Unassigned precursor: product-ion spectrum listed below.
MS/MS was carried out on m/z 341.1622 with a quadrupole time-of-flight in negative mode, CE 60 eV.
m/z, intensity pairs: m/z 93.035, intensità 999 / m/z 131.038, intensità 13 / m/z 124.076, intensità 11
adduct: [M-H]-
formula: C18H22N4O3
smiles: O=C(NCc1nc(COc2ccccc2)n[nH]1)C1CC12CCOCC2
